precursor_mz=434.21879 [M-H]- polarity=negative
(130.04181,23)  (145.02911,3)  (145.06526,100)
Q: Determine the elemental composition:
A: C24H29N5O3
Q: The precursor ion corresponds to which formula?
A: C24H28N5O3-
Q: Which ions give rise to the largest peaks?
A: 145.06526 C10H9O-, 145.02911 C9H5O2-
Q: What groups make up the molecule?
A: amide; benzene ring; piperidine; morpholine; furan; pyrimidine
Q: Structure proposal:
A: CCc1ccc2occ(C(=O)NC3CCCN(c4cc(N5CCOCC5)ncn4)C3)c2c1
Q: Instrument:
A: Orbitrap ID-X
Q: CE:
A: NCE 60%
